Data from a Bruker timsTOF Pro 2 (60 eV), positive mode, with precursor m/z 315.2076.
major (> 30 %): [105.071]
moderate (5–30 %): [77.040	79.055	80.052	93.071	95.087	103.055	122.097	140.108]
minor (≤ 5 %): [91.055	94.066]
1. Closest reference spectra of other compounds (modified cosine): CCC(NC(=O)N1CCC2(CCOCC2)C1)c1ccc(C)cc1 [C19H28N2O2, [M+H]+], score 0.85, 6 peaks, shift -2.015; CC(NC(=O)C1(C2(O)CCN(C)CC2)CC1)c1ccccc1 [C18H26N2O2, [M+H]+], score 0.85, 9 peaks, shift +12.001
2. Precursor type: [M+H]+
3. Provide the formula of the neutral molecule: C19H26N2O2
4. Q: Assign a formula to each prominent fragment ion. 140.108 C8H14NO+; 105.071 C8H9+; 79.055 C6H7+
5. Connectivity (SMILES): CCC(NC(=O)N1CC2C3CCC(O3)C2C1)c1ccc(C)cc1
